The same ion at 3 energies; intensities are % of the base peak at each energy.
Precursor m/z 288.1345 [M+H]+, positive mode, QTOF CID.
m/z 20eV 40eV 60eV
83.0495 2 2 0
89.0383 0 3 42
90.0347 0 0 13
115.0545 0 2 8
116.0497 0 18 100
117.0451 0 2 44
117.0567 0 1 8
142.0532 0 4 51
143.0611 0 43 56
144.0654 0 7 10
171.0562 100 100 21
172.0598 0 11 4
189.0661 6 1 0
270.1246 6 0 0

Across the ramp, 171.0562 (C10H7N2O+) is the base peak at the low end and 116.0497 (C8H6N+) at the high end.
fragments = 171.0562 C10H7N2O+; 143.0611 C9H7N2+; 142.0532 C9H6N2+; 116.0497 C8H6N+; 90.0347 C6H4N+; 89.0383 C7H5+
formula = C15H17N3O3
smiles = CC(NC(=O)c1ccc(-n2cccn2)cc1)C(C)C(=O)O
name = 2-methyl-3-{[4-(1H-pyrazol-1-yl)phenyl]formamido}butanoic acid
